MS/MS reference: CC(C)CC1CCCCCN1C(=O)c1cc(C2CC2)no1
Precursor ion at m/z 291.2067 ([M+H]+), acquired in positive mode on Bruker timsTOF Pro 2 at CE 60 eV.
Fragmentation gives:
68.013 [0.02]
79.054 [0.03]
80.013 [0.07]
80.050 [0.14]
81.034 [0.03]
84.045 [0.02]
108.045 [0.07]
136.040 [1.00]
